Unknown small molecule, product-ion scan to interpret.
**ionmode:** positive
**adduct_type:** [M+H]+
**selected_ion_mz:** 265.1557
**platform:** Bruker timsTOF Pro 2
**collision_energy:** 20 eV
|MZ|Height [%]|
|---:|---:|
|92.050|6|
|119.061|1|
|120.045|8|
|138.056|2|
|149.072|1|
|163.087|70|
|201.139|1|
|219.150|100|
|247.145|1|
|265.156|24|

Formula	C14H20N2O3
Smiles	Cc1cccc(C(=O)NC(CC(C)(C)C)C(=O)O)n1
